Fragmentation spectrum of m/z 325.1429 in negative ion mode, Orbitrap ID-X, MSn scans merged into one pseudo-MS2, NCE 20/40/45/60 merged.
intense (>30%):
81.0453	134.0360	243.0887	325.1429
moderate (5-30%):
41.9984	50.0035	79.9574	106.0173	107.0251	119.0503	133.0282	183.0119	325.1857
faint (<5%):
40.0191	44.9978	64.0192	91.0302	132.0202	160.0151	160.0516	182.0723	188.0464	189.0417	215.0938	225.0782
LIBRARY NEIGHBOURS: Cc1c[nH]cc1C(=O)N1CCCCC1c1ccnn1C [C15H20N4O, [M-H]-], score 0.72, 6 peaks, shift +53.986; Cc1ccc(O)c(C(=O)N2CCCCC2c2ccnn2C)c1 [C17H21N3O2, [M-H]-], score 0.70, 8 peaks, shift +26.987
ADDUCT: [M-H]-
CANDIDATE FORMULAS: C16H18N6O2 (+3.2 ppm), C12H23FN2O7 (+3.8 ppm), C8H23ClN10S (-4.5 ppm); 22 CHNOPSFCl formulas within 5 ppm
FORMULA: C16H18N6O2
FRAGMENTS: 243.0887 C12H11N4O2-; 160.0151 C7H2N3O2-; 134.0360 C6H4N3O-; 133.0282 C6H3N3O-; 91.0302 C5H3N2-; 81.0453 C4H5N2-; 50.0035 C3N-; 41.9984 CNO-
DIAGNOSTIC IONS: 41.9984 = cyanate
GROUPS: amide; pyridine; piperidine; imidazole; pyrazole
SMILES: Cc1cnn(C2CCN(C(=O)c3ccnc4[nH]c(=O)[nH]c34)CC2)c1
